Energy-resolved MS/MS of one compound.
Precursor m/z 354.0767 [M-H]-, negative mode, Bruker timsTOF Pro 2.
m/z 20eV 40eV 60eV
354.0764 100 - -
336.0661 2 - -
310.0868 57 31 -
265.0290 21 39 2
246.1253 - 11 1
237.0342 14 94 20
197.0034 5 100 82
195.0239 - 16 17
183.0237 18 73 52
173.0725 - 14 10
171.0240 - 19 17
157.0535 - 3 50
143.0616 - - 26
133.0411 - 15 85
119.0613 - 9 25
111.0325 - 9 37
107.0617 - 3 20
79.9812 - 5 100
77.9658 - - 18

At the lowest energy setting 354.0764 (C14H16N3O6S-) is the base peak; at the highest, 79.9812 (H2NO2S-) is.
Fragments: 310.0868 C13H16N3O4S-, 265.0290 C11H9N2O4S-, 237.0342 C10H9N2O3S-, 197.0034 C7H5N2O3S-, 195.0239 C8H7N2O2S-, 183.0237 C7H7N2O2S-, 133.0411 C7H5N2O-, 111.0325 C5H5NO2-
Formula: C14H17N3O6S
Smiles: CN(CC(=O)O)C(=O)C1CC(=O)N(c2cccc(S(N)(=O)=O)c2)C1
